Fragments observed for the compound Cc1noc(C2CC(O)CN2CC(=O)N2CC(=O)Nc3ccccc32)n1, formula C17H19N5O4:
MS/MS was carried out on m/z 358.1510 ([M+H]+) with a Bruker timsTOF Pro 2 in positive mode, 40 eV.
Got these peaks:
+++ (> 30 %): 80.050
++ (5–30 %): 161.071 / 256.108 / 274.119
+ (≤ 5 %): 98.060 / 126.055 / 133.053 / 133.076 / 141.066 / 182.093 / 189.067 / 228.113
